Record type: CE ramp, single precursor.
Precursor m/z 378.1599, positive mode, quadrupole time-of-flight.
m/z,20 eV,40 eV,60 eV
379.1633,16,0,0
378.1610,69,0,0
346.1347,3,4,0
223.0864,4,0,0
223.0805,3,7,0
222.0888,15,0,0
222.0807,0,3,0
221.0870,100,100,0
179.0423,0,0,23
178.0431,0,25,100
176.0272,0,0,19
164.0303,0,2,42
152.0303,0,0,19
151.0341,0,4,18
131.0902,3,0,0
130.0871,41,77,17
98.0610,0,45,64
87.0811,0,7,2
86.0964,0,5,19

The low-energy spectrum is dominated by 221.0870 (C10H13N4S+), the high-energy spectrum by 178.0431 (C8H8N3S+).
adduct	[M+H]+
fragments	221.0870 C10H13N4S+; 178.0431 C8H8N3S+; 176.0272 C8H6N3S+; 164.0303 C7H6N3S+; 152.0303 C6H6N3S+; 130.0871 C6H12NO2+; 98.0610 C5H8NO+; 86.0964 C5H12N+
formula	C17H23N5O3S
smiles	COC(=O)NC(C(=O)N1CCN(c2nc3cccnc3s2)CC1)C(C)C
